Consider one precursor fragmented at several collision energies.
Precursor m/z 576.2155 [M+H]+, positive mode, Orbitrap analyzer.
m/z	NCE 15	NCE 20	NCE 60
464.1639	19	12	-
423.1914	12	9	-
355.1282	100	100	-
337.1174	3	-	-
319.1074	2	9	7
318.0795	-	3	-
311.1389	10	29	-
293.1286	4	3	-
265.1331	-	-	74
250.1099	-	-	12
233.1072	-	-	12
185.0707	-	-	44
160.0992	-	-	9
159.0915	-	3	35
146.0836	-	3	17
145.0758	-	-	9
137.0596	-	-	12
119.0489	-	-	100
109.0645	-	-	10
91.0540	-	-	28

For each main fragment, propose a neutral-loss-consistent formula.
464.1639 C25H26N3O4S+, 311.1389 C18H19N2O3+, 265.1331 C17H17N2O+, 233.1072 C16H13N2+, 185.0707 C11H9N2O+, 159.0915 C10H11N2+, 146.0836 C9H10N2+, 137.0596 C8H9O2+
Neutral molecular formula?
C31H33N3O6S
Chemical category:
Benzenoids > Benzene and substituted derivatives > Benzenesulfonamides
Identify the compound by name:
zafirlukast
Output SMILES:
COc1cc(C(=O)NS(=O)(=O)c2ccccc2C)ccc1Cc1cn(C)c2ccc(NC(=O)OC3CCCC3)cc12
